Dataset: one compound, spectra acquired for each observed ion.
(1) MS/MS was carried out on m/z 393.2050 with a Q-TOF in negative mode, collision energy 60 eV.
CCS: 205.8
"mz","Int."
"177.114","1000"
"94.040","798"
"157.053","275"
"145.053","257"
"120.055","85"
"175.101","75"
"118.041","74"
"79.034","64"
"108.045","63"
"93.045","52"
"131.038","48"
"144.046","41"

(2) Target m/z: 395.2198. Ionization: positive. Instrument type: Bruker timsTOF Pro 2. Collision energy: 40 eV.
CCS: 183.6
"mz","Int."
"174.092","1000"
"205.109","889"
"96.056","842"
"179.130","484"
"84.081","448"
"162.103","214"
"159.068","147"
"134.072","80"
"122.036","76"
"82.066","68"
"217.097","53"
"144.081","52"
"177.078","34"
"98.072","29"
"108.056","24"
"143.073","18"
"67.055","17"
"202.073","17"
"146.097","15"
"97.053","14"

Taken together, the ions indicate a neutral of 394.2123 from 393.2050 as [M-H]-, 394.2125 from 395.2198 as [M+H]+.
Q: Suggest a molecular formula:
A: C21H26N6O2
Q: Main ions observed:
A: from the [M+H]+ precursor, 205.109 C10H13N4O+; 179.130 C9H15N4+; 174.092 C11H12NO+; 96.056 C4H6N3+; 84.081 C5H10N+
Q: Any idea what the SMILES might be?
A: COc1cccc2[nH]cc(CCNC(=O)N3CCC(Nc4cccnn4)CC3)c12
